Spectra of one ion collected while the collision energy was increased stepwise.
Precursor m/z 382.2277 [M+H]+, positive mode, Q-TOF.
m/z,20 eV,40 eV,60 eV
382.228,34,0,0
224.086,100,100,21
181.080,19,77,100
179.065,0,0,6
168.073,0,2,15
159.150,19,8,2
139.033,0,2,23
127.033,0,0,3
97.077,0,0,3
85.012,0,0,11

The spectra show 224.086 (C10H14N3OS+) as the strongest signal at low energy, with 181.080 (C9H13N2S+) taking its place at high energy.
Assign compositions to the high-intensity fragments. 224.086 C10H14N3OS+, 181.080 C9H13N2S+, 168.073 C8H12N2S+, 159.150 C8H19N2O+, 139.033 C6H7N2S+. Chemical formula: C18H31N5O2S. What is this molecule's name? 4-(2-hydroxypropyl)-3-methyl-N-{2-[2-(pyrrolidin-1-yl)-1,3-thiazol-4-yl]ethyl}piperazine-1-carboxamide. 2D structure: N1(c2nc(CCNC(=O)N3CCN(CC(C)O)C(C)C3)cs2)CCCC1.
